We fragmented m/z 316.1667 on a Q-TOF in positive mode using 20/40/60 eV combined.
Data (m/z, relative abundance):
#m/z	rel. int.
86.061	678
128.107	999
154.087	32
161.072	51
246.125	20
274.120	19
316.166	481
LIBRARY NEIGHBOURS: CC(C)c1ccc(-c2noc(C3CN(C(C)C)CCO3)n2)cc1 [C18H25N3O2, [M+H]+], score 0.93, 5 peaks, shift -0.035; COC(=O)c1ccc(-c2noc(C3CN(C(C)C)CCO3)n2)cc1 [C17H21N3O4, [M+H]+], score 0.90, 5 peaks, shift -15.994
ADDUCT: [M+H]+
NEUTRAL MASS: 315.1583
FORMULA: C17H21N3O3
SMILES: CC(C)N1CCOC(c2nc(-c3ccc4c(c3)CCO4)no2)C1
NAME: 2-[3-(2,3-dihydro-1-benzofuran-5-yl)-1,2,4-oxadiazol-5-yl]-4-(propan-2-yl)morpholine
